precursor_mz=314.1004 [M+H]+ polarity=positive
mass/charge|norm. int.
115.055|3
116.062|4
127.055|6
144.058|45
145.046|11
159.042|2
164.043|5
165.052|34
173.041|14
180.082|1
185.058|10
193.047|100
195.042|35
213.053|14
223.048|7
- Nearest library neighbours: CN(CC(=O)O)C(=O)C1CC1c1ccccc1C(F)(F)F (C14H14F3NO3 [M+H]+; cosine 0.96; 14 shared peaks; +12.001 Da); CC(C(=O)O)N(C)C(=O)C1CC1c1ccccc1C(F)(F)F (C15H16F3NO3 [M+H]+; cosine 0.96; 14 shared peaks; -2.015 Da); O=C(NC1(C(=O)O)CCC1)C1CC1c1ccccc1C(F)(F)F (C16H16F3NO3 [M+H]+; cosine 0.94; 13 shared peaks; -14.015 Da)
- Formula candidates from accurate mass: C11H24NO3PS2 (-1.3 ppm), C15H14F3NO3 (+1.7 ppm), C9H15F3N5O2P (+5.0 ppm), C9H17ClFN5O4 (-7.0 ppm), C13H14ClF2N5 (+8.1 ppm); 53 CHNOPSFCl formulas within 10 ppm
- Formula: C15H14F3NO3
- Report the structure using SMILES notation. O=C(NC1(C(=O)O)CC1)C1CC1c1ccccc1C(F)(F)F
- Instrument: Bruker timsTOF Pro 2
- Which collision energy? 40 eV
- CCS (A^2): 162.0
